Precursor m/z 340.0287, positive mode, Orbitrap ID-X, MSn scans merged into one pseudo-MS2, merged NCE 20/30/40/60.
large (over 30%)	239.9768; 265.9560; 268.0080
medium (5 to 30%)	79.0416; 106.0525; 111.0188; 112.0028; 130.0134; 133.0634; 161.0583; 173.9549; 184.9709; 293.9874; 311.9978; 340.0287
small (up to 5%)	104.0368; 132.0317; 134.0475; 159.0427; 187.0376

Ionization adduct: [M+H]+
Candidate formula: C13H14BrN3O3
Structure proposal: CCOc1nc(C(=O)N(CC)c2ccc(Br)cn2)co1
